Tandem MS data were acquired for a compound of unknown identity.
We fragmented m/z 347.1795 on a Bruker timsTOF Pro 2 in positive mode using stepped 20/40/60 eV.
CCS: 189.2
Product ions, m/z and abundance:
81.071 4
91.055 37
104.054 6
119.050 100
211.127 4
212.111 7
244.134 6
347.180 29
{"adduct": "[M+H]+", "formula": "C19H26N2O2S", "groups": "amide, thioether, benzene ring", "smiles": "Cc1ccc(C(=O)NC2CCC(C(=O)N3CCSCC3)CC2)cc1"}
